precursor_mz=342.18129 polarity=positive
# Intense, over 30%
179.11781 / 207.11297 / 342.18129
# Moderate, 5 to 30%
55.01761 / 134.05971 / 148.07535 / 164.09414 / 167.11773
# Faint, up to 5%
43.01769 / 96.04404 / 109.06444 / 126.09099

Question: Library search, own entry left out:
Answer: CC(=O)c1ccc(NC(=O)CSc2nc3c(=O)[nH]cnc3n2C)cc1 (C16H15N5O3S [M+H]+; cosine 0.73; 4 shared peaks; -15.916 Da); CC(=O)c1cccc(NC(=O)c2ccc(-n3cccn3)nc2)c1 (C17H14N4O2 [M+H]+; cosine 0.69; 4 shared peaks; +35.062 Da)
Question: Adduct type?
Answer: [M+H]+
Question: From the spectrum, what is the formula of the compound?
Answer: C19H23N3O3
Question: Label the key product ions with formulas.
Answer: 207.11297 C11H15N2O2+; 179.11781 C10H15N2O+; 167.11773 C9H15N2O+; 164.09414 C9H12N2O+; 148.07535 C9H10NO+
Question: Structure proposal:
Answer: CC(C)(C)c1cc(=O)n(CC(=O)Nc2cccc(C(C)=O)c2)c(C)n1
Question: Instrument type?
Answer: Orbitrap ID-X
Question: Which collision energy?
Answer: NCE 20/30/60 merged
